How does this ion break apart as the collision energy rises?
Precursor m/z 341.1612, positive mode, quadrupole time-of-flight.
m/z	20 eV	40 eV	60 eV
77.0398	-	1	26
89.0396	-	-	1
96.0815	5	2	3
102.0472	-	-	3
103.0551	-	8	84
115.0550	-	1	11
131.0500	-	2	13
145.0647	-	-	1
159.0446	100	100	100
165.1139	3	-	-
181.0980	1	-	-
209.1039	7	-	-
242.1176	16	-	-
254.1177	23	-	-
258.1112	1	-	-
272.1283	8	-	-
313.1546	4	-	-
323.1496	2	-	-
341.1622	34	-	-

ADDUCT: [M+H]+
FORMULA: C18H20N4O3
SMILES: C1N(C(=O)c2oc3ccccc3c2C)CCCC1(O)Cn1ccnn1
